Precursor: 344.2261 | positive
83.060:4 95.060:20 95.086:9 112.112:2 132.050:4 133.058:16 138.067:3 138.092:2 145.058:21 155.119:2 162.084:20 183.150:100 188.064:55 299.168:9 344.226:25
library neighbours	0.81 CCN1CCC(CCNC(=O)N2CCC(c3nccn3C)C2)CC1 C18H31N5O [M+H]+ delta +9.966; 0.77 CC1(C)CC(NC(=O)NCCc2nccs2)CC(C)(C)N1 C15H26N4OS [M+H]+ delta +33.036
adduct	[M+H]+
candidate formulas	C16H27F2N5O (+1.3 ppm), C18H33NO3S (+2.1 ppm), C16H30FN5S (-5.2 ppm), C13H31F2N5OS (-8.5 ppm), C16H32F3NOS (+9.2 ppm); 17 CHNOPSFCl formulas within 10 ppm
formula	C16H27F2N5O
precursor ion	C16H28F2N5O+
groups	tertiary amine, urea, imidazole
smiles	CN(C)C1(CNC(=O)NCCc2nccn2C(F)F)CCCCC1
instrument	Bruker timsTOF Pro 2
collision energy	stepped 20/40/60 eV
ccs	179.3
